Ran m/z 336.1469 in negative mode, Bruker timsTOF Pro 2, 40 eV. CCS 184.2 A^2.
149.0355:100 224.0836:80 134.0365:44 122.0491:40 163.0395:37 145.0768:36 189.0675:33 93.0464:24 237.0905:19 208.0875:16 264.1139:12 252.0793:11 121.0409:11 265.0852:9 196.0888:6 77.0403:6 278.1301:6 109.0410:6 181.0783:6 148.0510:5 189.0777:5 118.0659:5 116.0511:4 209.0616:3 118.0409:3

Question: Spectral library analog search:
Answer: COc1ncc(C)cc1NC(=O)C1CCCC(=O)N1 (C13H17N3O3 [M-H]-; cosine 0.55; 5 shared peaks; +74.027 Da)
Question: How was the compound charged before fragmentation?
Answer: [M-H]-
Question: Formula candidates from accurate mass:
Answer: C10H21ClFN9O (0.0 ppm), C18H19N5O2 (+0.9 ppm), C16H24N3O3P (-4.0 ppm), C13H17F2N9 (-9.9 ppm); 38 CHNOPSFCl formulas within 10 ppm
Question: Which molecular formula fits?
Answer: C18H19N5O2
Question: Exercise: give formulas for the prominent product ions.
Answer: 134.0365 C6H4N3O-; 118.0659 C8H8N-; 116.0511 C8H6N-; 77.0403 C6H5-
Question: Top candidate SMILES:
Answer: c1(=O)[nH]c(C)cn2nnc(C(=O)NC3(c4ccccc4)CC3(C)C)c12
